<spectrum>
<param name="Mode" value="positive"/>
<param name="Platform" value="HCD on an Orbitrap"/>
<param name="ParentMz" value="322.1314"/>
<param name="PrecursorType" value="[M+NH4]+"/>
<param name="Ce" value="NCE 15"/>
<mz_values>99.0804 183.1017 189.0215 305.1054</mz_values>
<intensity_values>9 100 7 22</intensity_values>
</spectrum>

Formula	C13H20O6S
Precursor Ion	C13H24NO6S+
Smiles	CC1CCC(=O)CC(SCC(O)C(=O)O)CCC(=O)O1
